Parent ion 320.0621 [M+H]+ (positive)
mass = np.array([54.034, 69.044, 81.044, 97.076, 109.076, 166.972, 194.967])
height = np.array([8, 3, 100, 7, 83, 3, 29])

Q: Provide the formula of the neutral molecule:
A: C15H14ClN3OS
Q: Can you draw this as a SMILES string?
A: CCn1cc(CNC(=O)c2sc3ccccc3c2Cl)cn1
Q: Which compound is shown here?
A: 3-chloro-N-[(1-ethyl-1H-pyrazol-4-yl)methyl]-1-benzothiophene-2-carboxamide
Q: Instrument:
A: Orbitrap ID-X
Q: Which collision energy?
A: NCE 60%
